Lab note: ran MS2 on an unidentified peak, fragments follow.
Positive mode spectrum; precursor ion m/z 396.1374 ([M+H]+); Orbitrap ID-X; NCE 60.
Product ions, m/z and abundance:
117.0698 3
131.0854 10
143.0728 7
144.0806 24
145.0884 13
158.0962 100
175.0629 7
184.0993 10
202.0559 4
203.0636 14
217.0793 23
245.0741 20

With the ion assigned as [M+H]+, the free molecule has mass 396.1374 - 1.0073 = 395.1301.
Formula: C21H21N3O3S, -0.6 ppm, RDBE 13 (one of 67 candidates at 5 ppm).
Peak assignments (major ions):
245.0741 C13H13N2OS+, loss of C8H9NO2
217.0793 C12H13N2S+, loss of C9H9NO3
203.0636 C11H11N2S+, loss of C10H11NO3
202.0559 C11H10N2S+, loss of C10H12NO3
175.0629 C10H9NO2+, loss of C11H13N2OS
143.0728 C10H9N+, loss of C11H13N2O3S
Substructures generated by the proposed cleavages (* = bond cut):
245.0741 *C(=O)CSc1nccn1-c1cccc(C)c1C
217.0793 *CSc1nccn1-c1cccc(C)c1C
203.0636 *Sc1nccn1-c1cccc(C)c1C
202.0559 *Sc1nccn1-c1cccc(C)c1C
Formula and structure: C21H21N3O3S; Cc1cccc(-n2ccnc2SCC(=O)Nc2ccc3c(c2)OCCO3)c1C
